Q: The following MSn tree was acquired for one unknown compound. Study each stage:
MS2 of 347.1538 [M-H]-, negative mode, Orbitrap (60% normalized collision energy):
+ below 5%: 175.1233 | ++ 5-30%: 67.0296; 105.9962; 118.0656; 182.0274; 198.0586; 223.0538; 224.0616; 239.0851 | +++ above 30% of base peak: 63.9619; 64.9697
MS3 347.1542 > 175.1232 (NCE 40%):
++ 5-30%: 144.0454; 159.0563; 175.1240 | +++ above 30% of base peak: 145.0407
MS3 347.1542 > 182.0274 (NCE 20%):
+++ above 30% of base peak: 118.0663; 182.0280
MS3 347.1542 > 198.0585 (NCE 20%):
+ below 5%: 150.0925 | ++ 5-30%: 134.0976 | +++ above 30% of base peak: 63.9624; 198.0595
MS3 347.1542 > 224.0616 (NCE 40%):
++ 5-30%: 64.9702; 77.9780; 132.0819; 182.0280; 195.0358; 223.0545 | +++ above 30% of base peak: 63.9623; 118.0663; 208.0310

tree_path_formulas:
C17H23N4O2S- -(C9H15N3)-> C8H8NO2S-
C17H23N4O2S- -(C8H11N3)-> C9H12NO2S-
C17H23N4O2S- -(C7H11N2)-> C10H12N2O2S-
Formula	C17H24N4O2S
Smiles	Cc1ccc(S(=O)(=O)NC2CC(Cn3cccn3)C2)cc1N(C)C
